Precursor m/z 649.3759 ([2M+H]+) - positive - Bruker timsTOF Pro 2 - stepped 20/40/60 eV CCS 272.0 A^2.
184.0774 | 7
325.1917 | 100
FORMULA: C20H24N2O2
GROUPS: amide; alcohol; benzene ring; pyridine; piperidine
SMILES: C1CC(CC)(CO)CCN1C(=O)c1cncc(-c2ccccc2)c1
